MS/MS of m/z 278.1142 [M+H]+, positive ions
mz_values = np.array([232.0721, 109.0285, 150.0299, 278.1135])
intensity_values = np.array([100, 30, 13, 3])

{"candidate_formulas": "C10H16FN3O5 (-1.7 ppm), C13H15N3O4 (+2.4 ppm), C11H17F2N3OS (+3.2 ppm), C11H12FN7O (-6.5 ppm); 22 CHNOPSFCl formulas within 10 ppm", "formula": "C13H15N3O4", "smiles": "CCOC(=O)c1cn(C)nc1NC(=O)c1occc1C", "name": "ethyl 1-methyl-3-(3-methylfuran-2-amido)-1H-pyrazole-4-carboxylate", "instrument": "Bruker timsTOF Pro 2", "collision_energy": "20 eV", "ccs": "161.8"}
